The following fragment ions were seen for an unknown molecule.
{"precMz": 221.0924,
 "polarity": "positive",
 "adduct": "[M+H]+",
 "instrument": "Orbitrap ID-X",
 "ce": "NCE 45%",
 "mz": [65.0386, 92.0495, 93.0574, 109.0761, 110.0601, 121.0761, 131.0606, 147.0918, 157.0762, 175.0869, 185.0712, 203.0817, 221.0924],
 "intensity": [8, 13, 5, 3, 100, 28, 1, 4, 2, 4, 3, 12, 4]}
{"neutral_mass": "220.0848", "formula": "C11H12N2O3", "smiles": "O=C(O)C1CC(=O)N(Cc2ccccn2)C1"}
